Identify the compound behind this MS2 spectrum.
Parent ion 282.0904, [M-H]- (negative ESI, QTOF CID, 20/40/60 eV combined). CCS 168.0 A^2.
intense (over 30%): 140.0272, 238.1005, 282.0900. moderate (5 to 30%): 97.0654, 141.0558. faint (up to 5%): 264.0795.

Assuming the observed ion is [M-H]-, M is 282.0904 + 1.0073 = 283.0977 Da.
Even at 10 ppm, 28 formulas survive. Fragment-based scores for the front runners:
C14H18ClNO3 +0.5 ppm, 100%
C9H15F2N3O5 -1.1 ppm, 100%
C15H13N3O3 +7.0 ppm, 100%
Fragment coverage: C14H18ClNO3 equals C15H13N3O3. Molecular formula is C14H18ClNO3 (+0.5 ppm, RDBE 6).
MS2 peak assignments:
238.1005 C13H17ClNO-, loss of carbon dioxide (CO2)
141.0558 C7H9O3-, loss of C7H8ClN
140.0272 C7H7ClN-, loss of C7H10O3
97.0654 C6H9O-, loss of C8H8ClNO2
These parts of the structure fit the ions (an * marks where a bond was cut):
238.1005 *CC(C)(C)CC(=O)Nc1ccc(C)c(Cl)c1
141.0558 *C(=O)CC(C)(C)CC(=O)O
140.0272 *Nc1ccc(C)c(Cl)c1
The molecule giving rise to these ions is c1cc(NC(=O)CC(C)(C)CC(=O)O)cc(Cl)c1C (C14H18ClNO3).
